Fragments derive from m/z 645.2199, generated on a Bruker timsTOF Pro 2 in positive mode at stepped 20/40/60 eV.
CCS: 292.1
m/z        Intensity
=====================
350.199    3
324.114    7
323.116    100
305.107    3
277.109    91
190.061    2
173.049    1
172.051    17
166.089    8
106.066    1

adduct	[2M+H]+
formula	C17H14N4O3
fragments	277.109 C16H13N4O+, 172.051 C9H6N3O+
groups	carboxylic acid, amide, benzene ring
smiles	O=C(O)Cc1cccc(NC(=O)c2ncn(-c3ccccc3)n2)c1
